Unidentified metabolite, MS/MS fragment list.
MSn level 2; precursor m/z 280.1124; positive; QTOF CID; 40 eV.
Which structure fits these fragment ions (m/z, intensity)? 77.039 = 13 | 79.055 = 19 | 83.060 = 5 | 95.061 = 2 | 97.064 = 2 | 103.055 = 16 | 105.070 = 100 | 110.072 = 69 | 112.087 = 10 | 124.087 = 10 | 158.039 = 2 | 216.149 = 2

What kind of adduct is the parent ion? [M+H]+. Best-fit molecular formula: C13H17N3O2S. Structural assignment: Cc1cc(NS(=O)(=O)CCc2ccccc2)n(C)n1.
